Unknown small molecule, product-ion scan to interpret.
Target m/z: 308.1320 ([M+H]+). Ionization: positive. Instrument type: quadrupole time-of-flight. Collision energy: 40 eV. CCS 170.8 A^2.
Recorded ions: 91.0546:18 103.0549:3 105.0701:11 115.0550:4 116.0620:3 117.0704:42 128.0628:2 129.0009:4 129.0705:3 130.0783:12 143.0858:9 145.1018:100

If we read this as [M+H]+, the neutral should be 308.1320 - 1.0073 = 307.1247 Da.
Mass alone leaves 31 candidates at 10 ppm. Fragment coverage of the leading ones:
C14H15F2N5O +0.8 ppm, 98%
C16H21NO3S +1.7 ppm, 100%
C17H14FN5 +4.6 ppm, 98%
While C16H21NO3S and C17H14FN5 explain an equal share of the peaks, the assignment goes to C16H21NO3S (+1.7 ppm, RDBE 7).
Sub-formulas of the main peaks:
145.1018 C11H13+, loss of C5H9NO3S
143.0858 C11H11+, loss of C5H11NO3S
130.0783 C10H10+, loss of C6H12NO3S
129.0009 C5H5O2S+, loss of C11H17NO
117.0704 C9H9+, loss of C7H13NO3S
116.0620 C9H8+, loss of C7H14NO3S
115.0550 C9H7+, loss of C7H15NO3S
105.0701 C8H9+, loss of C8H13NO3S
91.0546 C7H7+, loss of C9H15NO3S; benzyl/tropylium
These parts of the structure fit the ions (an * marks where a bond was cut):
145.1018 *CC1CCCc2ccccc21
143.0858 *CC1CCCc2ccccc21
130.0783 *C1CCCc2ccccc21
117.0704 *CCCc1ccccc1*
Formula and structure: C16H21NO3S; O=C(NCC1CCCc2ccccc21)C1CCS(=O)(=O)C1
Spatial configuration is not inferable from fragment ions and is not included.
